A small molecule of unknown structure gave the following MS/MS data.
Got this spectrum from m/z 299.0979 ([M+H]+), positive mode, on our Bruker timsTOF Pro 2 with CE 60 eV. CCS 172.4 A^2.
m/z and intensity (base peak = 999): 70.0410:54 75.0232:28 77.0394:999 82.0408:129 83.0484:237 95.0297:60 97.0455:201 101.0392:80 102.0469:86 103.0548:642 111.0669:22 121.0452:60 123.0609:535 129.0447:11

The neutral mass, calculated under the [M+H]+ assumption, is 299.0979 - 1.0073 = 298.0906 Da.
formula_candidates=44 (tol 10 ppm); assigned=C12H15FN4O2S; error=+2.2 ppm; rdbe=7
Fragments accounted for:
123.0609 C8H8F+, loss of C4H8N4O2S
121.0452 C8H6F+, loss of C4H10N4O2S
70.0410 C2H4N3+, loss of C10H12FNO2S
Each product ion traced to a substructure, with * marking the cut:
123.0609 *c1cc(C)c(F)c(C)c1
121.0452 *c1cc(C)c(F)c(C)c1
70.0410 *c1nnc[nH]1
Formula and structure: C12H15FN4O2S; Cc1cc(S(=O)(=O)N(C)Cc2nnc[nH]2)cc(C)c1F
